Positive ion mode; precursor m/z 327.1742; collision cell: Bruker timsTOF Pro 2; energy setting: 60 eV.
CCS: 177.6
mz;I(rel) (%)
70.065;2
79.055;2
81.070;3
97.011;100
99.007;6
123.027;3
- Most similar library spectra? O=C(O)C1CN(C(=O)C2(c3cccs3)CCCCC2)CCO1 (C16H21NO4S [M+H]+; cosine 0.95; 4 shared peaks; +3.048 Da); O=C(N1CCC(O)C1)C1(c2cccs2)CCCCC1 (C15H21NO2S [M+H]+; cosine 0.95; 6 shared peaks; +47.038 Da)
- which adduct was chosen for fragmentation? [M+H]+
- Identify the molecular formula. C16H26N2O3S
- Name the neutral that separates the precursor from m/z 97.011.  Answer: C11H22N2O3
- SMILES: C(C(O)COC)N(C)C(=O)NC(c1cccs1)C1CCCC1
